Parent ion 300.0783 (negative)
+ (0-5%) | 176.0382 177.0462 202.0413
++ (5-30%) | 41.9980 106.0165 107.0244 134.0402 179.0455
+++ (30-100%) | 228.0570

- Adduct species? [M-H]-
- Formula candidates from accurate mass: C11H16F4NO2P (+0.3 ppm), C10H13ClFN7O (+0.5 ppm), C10H21ClFN3S2 (+2.1 ppm), C15H12FN3O3 (-2.3 ppm), C10H21ClNO5P (+3.3 ppm); 26 CHNOPSFCl formulas within 5 ppm
- Formula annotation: C15H12FN3O3
- Key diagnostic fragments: 41.9980 = cyanate
- Functional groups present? ester, benzene ring, imidazole, aryl fluoride
- Annotated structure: CCOC(=O)c1cn2cc(-c3ccc(F)cc3)[nH]c(=O)c2n1
- Which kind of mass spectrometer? Orbitrap ID-X
- Energy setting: NCE 45%
